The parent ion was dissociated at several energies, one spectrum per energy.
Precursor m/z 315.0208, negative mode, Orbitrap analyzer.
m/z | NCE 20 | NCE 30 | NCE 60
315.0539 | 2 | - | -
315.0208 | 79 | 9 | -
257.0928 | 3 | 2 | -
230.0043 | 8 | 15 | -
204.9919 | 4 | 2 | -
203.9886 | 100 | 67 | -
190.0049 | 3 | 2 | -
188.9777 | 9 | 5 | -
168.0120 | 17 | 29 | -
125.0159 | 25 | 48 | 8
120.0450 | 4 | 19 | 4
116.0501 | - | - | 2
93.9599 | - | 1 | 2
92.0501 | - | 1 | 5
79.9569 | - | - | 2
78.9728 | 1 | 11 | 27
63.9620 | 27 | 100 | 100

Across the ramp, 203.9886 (C7H7ClNO2S-) is the base peak at the low end and 63.9620 (O2S-) at the high end.
Question: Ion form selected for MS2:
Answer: [M-H]-
Question: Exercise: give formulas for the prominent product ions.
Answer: 230.0043 C9H9ClNO2S-, 203.9886 C7H7ClNO2S-, 168.0120 C7H6NO2S-, 125.0159 C7H6Cl-, 78.9728 HNO2S-, 63.9620 O2S-
Question: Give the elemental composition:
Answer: C12H13ClN2O4S
Question: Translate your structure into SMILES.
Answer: CN1C(=O)CC(NS(=O)(=O)Cc2ccccc2Cl)C1=O
